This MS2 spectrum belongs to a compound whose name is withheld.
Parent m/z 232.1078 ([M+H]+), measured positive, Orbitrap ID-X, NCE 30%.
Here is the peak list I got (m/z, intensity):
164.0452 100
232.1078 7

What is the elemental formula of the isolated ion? C12H14N3O2+
How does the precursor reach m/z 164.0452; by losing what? C5H8
What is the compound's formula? C12H13N3O2
Unsaturation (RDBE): 8
Annotated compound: 1-cyclopentyl-1H-pyrazolo[3,4-b]pyridine-5-carboxylic acid
Elucidated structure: O=C(O)c1cnc2c(cnn2C2CCCC2)c1
